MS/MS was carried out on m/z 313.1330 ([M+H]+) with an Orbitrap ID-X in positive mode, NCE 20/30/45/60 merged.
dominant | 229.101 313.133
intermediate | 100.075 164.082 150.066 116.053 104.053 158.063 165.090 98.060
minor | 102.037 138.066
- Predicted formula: C13H20N4O3S
- Output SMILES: Cc1nnc(CN2CCOC(C(=O)N3CCSCC3)C2)o1
